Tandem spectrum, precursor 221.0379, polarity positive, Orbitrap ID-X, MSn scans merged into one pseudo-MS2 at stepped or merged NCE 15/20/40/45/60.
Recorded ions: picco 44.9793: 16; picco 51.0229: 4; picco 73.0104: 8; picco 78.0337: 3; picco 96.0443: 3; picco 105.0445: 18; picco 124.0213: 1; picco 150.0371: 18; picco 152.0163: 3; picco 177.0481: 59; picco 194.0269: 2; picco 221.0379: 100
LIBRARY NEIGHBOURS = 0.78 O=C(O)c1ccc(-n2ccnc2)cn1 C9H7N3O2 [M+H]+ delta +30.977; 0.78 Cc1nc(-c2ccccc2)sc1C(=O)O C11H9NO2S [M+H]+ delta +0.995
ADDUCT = [M+H]+
NEUTRAL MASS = 220.0306
CANDIDATE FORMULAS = C10H8N2O2S (-0.1 ppm), C7H12ClF3S (+2.7 ppm), C5H9ClN6S (+3.8 ppm), C5H11F3N2S2 (-4.3 ppm); 11 CHNOPSFCl formulas within 5 ppm
FORMULA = C10H8N2O2S
FRAGMENTS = 177.0481 C9H9N2S+; 78.0337 C5H4N+
NEUTRAL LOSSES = CO2 (carbon dioxide) to 177.0481
GROUPS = carboxylic acid, pyridine, thiazole
SMILES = Cc1nc(-c2cccnc2)sc1C(=O)O
